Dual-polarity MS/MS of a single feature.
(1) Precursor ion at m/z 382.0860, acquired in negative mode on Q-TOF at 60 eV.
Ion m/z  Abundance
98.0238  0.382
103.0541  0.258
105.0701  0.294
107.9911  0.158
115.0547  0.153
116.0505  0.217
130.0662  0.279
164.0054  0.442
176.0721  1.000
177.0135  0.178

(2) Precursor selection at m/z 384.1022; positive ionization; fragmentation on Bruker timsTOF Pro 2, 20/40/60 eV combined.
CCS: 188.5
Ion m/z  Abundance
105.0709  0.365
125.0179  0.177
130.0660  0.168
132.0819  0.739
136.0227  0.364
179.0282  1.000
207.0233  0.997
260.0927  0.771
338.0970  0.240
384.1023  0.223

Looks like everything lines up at 383.0933 from 382.0860 as [M-H]-; 383.0949 from 384.1022 as [M+H]+ neutral.
Top-ranked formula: C19H17N3O4S. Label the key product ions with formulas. from the [M+H]+ precursor, 338.0970 C18H16N3O2S+, 179.0282 C8H7N2OS+, 132.0819 C9H10N+, 125.0179 C5H5N2S+, 105.0709 C8H9+. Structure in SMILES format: O=C(O)C1Cc2ccccc2CN1C(=O)CCc1nc(-c2ccsc2)no1.
